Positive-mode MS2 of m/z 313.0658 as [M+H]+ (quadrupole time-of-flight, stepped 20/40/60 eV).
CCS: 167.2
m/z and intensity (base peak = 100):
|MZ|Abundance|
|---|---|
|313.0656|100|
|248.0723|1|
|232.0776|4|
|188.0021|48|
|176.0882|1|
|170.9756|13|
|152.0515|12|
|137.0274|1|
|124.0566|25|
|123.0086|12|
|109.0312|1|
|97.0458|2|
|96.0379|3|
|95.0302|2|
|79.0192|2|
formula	C13H13FN2O4S
fragments	232.0776 C13H11FNO2+, 188.0021 C6H6NO4S+, 170.9756 C6H3O4S+, 152.0515 C8H7FNO+, 124.0566 C7H7FN+, 96.0379 C6H5F+
smiles	Cc1oc(C(=O)N(C)c2ccc(F)cc2)cc1S(N)(=O)=O
name	N-(4-fluorophenyl)-N,5-dimethyl-4-sulfamoylfuran-2-carboxamide
